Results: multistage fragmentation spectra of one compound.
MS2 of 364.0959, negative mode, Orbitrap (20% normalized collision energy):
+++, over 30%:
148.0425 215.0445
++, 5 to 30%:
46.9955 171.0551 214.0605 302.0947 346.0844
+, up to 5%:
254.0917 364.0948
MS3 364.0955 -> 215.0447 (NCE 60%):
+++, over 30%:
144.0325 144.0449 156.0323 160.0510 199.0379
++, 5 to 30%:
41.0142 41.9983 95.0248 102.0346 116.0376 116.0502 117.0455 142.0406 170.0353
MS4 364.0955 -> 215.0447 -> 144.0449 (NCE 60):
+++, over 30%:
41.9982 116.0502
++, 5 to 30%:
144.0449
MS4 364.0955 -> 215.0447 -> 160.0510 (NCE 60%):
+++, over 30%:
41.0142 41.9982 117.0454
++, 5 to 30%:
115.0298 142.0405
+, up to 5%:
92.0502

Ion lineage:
C16H18N3O5S- -(C5H11NO2S)-> C11H7N2O3-
Question: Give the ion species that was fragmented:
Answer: [M-H]-
Question: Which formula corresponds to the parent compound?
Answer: C16H19N3O5S
Question: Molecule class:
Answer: Carboxylic acids and derivatives
Question: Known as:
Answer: EiM07-17664
Question: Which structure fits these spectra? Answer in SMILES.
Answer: CSCCC(NC(=O)C(C)n1c(=O)[nH]c2ccccc2c1=O)C(=O)O
